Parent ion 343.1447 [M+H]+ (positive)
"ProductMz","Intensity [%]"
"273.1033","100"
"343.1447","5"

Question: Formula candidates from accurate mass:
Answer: C17H21F3N2S (-1.0 ppm), C13H20FN6O2P (+1.4 ppm), C19H19FN2O3 (-1.6 ppm), C12H24F2N4OS2 (+4.3 ppm), C9H20ClF5N6 (+4.7 ppm); 36 CHNOPSFCl formulas within 5 ppm
Question: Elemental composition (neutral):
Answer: C19H19FN2O3
Question: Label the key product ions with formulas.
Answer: 273.1033 C15H14FN2O2+
Question: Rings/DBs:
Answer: 11
Question: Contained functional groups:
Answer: amide; lactam; benzene ring; aryl fluoride
Question: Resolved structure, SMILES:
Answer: CN1C(=O)C(C)(C)COc2cc(NC(=O)c3cccc(F)c3)ccc21
Question: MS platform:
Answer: Orbitrap ID-X
Question: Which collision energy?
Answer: NCE 20%
